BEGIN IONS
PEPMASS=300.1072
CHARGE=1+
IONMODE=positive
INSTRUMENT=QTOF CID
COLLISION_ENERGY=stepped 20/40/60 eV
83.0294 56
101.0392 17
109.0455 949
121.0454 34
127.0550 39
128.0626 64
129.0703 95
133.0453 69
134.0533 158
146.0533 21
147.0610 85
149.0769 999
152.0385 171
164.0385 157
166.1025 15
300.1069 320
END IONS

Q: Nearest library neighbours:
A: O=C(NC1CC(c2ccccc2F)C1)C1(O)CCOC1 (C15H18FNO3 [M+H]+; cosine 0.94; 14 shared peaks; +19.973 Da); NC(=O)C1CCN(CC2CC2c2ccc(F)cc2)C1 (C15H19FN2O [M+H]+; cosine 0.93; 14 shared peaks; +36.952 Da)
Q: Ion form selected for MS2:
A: [M+H]+
Q: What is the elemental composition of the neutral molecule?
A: C14H18FNO3S
Q: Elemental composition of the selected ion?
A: C14H19FNO3S+
Q: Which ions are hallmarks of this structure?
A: 109.0455 = fluorobenzyl
Q: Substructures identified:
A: amide, sulfone, benzene ring, pyrrolidine, aryl fluoride
Q: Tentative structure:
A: CCS(=O)(=O)CC(=O)N1CCCC1c1cccc(F)c1
Q: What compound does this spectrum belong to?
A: 2-(ethanesulfonyl)-1-[2-(3-fluorophenyl)pyrrolidin-1-yl]ethan-1-one
